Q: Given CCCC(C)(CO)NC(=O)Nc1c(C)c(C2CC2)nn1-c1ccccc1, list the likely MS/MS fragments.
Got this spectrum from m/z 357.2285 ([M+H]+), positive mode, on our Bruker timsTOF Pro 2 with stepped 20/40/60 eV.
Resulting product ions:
**+++ (>30%)** 240.1143 214.1350
**++ (5-30%)** 357.2297 173.0947 132.0697 130.0661 118.0659
**+ (<5%)** 197.1080 186.1041 172.0899 159.0925 145.0773 120.0816 103.0553 94.0660 77.0395
Collision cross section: 189.9
